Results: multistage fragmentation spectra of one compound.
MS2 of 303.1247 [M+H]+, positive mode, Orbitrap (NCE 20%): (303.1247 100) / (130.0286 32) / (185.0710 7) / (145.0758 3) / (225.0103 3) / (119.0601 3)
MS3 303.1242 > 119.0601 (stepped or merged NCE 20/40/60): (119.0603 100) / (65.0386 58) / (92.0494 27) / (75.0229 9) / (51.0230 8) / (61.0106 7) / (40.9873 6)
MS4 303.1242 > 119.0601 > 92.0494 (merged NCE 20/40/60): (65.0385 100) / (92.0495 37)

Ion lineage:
C18H15N4O+ -(C11H8N2O)-> C7H7N2+ -(CHN)-> C6H6N+
Proposed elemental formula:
C18H14N4O
Translate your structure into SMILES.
N#Cc1cccc(C(=O)N2CC(n3cnc4ccccc43)C2)c1
